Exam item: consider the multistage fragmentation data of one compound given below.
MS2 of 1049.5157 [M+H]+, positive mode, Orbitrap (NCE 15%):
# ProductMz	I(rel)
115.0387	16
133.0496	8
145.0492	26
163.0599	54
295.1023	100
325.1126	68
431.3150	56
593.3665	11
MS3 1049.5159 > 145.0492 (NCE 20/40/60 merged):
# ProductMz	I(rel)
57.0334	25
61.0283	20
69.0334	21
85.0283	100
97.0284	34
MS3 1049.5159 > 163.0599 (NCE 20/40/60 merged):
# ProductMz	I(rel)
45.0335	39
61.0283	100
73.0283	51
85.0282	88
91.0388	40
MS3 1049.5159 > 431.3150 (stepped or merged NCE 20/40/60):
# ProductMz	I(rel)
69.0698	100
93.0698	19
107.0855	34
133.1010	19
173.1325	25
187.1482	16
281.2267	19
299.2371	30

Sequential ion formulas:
C50H81O23+ -(C44H72O19)-> C6H9O4+
C50H81O23+ -(C44H70O18)-> C6H11O5+
C50H81O23+ -(C23H38O19)-> C27H43O4+
{"formula": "C50H80O23", "np_class": "Terpenoids; Steroids", "smiles": "CC1CCC2(OC1)OC1CC3C4CCC5CC(OC6OC(CO)C(OC7OC(CO)C(O)C(OC8OCC(O)C(O)C8O)C7OC7OC(CO)C(O)C(O)C7O)C(O)C6O)CCC5(C)C4CC(=O)C3(C)C1C2C", "name": "Terrestrosin D", "reported_from": "Tribulus terrestris, Chlorophytum malayense, Hosta sieboldii and others"}
